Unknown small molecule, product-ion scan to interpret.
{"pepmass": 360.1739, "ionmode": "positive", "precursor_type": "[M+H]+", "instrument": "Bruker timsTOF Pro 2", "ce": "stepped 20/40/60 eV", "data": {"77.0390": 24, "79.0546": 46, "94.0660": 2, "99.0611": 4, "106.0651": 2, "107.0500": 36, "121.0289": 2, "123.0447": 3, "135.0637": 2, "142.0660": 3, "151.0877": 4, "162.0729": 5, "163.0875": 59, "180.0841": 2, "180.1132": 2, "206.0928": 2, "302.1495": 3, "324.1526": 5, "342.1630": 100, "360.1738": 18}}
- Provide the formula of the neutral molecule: C16H23F2N3O4
- Which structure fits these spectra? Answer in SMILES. Cc1noc(C2CC(O)C(CNC(=O)C(F)(F)C3CCOCC3)C2)n1
